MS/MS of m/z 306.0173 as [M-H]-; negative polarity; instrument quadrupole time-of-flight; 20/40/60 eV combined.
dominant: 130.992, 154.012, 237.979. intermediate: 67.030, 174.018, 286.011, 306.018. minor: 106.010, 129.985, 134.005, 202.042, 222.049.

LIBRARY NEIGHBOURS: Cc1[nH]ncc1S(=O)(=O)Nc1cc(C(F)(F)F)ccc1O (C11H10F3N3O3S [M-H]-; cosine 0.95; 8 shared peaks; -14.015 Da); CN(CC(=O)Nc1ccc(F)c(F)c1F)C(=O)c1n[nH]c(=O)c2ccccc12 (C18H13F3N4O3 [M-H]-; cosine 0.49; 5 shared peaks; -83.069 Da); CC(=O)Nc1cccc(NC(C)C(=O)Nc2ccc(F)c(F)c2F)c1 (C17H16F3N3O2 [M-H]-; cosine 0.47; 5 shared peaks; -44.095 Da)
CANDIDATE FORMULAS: C10H8F3N3O3S (+2.4 ppm), C10H11F2N3O2S2 (-4.9 ppm), C12H15ClFNOS2 (-7.1 ppm), C10H11ClF5NS (+8.1 ppm), C13H5N7OS (-9.9 ppm); 68 CHNOPSFCl formulas within 10 ppm
FORMULA: C10H8F3N3O3S
SMILES: c1(NS(=O)(=O)c2cn[nH]c2)cc(C(F)(F)F)ccc1O
